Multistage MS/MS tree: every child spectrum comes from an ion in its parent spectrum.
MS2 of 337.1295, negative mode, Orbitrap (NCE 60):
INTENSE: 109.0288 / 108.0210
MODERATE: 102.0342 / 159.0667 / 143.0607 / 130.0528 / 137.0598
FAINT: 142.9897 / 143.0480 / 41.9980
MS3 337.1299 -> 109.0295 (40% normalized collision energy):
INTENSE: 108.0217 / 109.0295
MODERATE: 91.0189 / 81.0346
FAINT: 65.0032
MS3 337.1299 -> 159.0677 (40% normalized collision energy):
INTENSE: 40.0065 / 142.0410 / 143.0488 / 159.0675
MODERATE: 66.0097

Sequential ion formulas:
C18H17N4O3- -(C12H12N4O)-> C6H5O2-
C18H17N4O3- -(C10H10O3)-> C8H7N4-
{"adduct": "[M-H]-", "formula": "C18H18N4O3", "smiles": "CCOc1ccccc1OCC(=O)NN=C1N=C(N)c2ccccc21"}
